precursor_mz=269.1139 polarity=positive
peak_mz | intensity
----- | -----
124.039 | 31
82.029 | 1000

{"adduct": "[M+H]+", "formula": "C12H16N2O5", "precursor_ion": "C12H17N2O5+", "groups": "carboxylic acid; amide; morpholine", "smiles": "Cc1noc(C)c1C(=O)N1CC(C)OC(C(=O)O)C1", "instrument": "Bruker timsTOF Pro 2", "collision_energy": "60 eV"}
